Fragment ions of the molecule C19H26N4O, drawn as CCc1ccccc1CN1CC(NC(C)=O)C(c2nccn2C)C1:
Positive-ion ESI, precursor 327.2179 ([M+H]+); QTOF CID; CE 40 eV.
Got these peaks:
91.0546:19 103.0546:4 104.0625:3 109.0766:2 117.0704:17 119.0859:100 121.0764:36 148.0874:4 180.1143:3 239.1543:5 268.1818:3
Collision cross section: 178.5
